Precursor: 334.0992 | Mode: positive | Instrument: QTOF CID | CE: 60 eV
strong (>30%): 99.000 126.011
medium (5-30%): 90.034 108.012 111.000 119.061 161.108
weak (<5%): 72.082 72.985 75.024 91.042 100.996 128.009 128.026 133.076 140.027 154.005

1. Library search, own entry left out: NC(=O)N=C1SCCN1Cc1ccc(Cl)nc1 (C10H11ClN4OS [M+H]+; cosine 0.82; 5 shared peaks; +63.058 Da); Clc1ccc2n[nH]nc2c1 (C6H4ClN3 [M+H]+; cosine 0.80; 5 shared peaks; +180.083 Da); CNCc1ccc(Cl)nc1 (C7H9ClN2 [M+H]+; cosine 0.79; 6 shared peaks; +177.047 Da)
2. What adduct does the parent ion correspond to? [M+H]+
3. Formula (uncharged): C13H20ClN3O3S
4. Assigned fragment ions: 161.108 C10H13N2+; 111.000 C6H4Cl+; 108.012 C2H6NO2S+
5. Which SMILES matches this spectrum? CCCN(CC(=O)Nc1ccc(Cl)cc1)S(=O)(=O)N(C)C
